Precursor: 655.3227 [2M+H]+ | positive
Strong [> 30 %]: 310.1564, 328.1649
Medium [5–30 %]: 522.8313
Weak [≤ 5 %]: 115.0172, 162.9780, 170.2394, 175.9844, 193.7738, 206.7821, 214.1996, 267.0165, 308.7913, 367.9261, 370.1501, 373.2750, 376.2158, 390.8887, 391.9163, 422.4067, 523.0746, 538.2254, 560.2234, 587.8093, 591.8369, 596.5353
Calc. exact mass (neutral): 327.1583. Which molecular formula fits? C18H21N3O3. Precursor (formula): C36H43N6O6+. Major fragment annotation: 328.1649 C18H22N3O3+, 310.1564 C18H20N3O2+. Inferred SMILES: COC(=O)C1CCn2c(nnc2C2OCCC2c2ccccc2)C1. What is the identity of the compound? methyl 3-[(2S,3S)-3-phenyloxolan-2-yl]-5H,6H,7H,8H-[1,2,4]triazolo[4,3-a]pyridine-7-carboxylate. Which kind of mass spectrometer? Bruker timsTOF Pro 2. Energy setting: 60 eV. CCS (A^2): 244.1.
